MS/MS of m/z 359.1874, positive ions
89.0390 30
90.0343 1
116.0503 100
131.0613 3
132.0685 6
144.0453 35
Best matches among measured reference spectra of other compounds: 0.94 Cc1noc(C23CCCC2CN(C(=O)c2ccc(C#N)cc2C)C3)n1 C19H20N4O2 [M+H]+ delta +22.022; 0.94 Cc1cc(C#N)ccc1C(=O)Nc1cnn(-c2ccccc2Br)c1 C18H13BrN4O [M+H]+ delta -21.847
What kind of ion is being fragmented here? [M+H]+
Q: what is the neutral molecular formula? C22H22N4O
Peak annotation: 144.0453 C9H6NO+; 132.0685 C8H8N2+; 116.0503 C8H6N+; 89.0390 C7H5+
Proposed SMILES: C(c1nc2ccccc2[nH]1)C1CCN(C(=O)c2ccc(C#N)cc2C)CC1
Which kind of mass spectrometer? Bruker timsTOF Pro 2
Energy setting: 60 eV
Collision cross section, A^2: 192.3
